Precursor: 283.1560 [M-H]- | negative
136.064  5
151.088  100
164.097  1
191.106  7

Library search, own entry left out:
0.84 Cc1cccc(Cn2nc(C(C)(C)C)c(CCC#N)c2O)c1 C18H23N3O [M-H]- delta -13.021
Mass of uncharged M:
284.1637
Candidate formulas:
C16H20N4O (-1.5 ppm), C9H25N4O4P (+6.8 ppm), C8H21FN6O4 (+8.6 ppm); 17 CHNOPSFCl formulas within 10 ppm
Molecular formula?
C16H20N4O
Determine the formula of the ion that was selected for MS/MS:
C16H19N4O-
Predicted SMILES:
CC(C)(C)c1nn(Cc2cccnc2)c(O)c1CCC#N
MS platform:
Bruker timsTOF Pro 2
CE:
40 eV
CCS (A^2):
172.8
